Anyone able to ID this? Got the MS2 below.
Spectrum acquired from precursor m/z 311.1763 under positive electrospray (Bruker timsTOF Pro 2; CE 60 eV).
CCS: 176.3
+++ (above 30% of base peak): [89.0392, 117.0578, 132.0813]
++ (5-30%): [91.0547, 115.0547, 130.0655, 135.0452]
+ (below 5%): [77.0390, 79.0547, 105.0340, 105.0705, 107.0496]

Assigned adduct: [M+H]+. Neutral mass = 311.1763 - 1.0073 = 310.1690 Da.
Taking C19H22N2O2 from the 25 candidates at 10 ppm (+2.9 ppm error, RDBE 10).
Annotated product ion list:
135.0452 C8H7O2+, loss of C11H16N2
132.0813 C9H10N+, loss of C10H13NO2
130.0655 C9H8N+, loss of C10H15NO2
117.0578 C8H7N+, loss of C11H16NO2
115.0547 C9H7+, loss of C10H16N2O2
107.0496 C7H7O+, loss of C12H16N2O
91.0547 C7H7+, loss of C12H16N2O2; benzyl/tropylium
89.0392 C7H5+, loss of C12H18N2O2
77.0390 C6H5+, loss of C13H18N2O2; phenyl
Substructures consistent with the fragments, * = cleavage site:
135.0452 *C(=O)c1cccc(CO)c1
132.0813 *C1CCCc2cccnc21
130.0655 *C1CCCc2cccnc21
117.0578 *CCCc1cccnc1*
This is N-ethyl-3-(hydroxymethyl)-N-(5,6,7,8-tetrahydroquinolin-8-yl)benzamide (C19H22N2O2): C(=O)(c1cccc(CO)c1)N(CC)C1CCCc2cccnc21
